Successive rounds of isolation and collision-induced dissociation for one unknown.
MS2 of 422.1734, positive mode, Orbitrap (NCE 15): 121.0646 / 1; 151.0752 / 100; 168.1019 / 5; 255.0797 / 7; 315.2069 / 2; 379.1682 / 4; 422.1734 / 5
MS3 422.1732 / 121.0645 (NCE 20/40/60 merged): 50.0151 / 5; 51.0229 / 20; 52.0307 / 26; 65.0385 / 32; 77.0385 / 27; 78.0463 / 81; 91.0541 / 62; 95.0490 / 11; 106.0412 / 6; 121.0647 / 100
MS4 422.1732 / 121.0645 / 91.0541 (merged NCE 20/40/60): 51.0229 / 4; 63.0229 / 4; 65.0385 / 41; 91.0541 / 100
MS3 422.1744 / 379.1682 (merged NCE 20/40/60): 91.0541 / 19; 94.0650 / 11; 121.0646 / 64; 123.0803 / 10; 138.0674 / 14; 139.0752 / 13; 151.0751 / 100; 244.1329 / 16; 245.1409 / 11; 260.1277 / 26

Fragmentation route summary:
C20H28N3O5S+, minus C12H19N3O4S gives C8H9O+, minus CH2O gives C7H7+
C20H28N3O5S+, minus CHNO gives C19H27N2O4S+
Adduct	[M+H]+
Formula	C20H27N3O5S
Smiles	COc1ccc(OC)c(CNC(=O)c2[nH]c(C)c(S(=O)(=O)N3CCCC3)c2C)c1
Name	N-[(2,5-DIMETHOXYPHENYL)METHYL]-3,5-DIMETHYL-4-(PYRROLIDINE-1-SULFONYL)-1H-PYRROLE-2-CARBOXAMIDE
